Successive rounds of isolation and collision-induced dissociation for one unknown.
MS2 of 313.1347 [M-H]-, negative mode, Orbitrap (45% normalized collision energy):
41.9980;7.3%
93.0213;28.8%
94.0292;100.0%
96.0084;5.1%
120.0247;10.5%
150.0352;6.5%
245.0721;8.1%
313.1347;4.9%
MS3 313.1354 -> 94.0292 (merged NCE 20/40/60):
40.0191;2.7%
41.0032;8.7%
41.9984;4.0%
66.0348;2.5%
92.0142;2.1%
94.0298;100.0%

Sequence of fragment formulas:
C18H18FN2O2- -(C13H14FNO)-> C5H4NO-
1. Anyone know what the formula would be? C18H19FN2O2
2. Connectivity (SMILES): O=C(NCc1ccc(F)cc1)c1ccnc(OC2CCCC2)c1
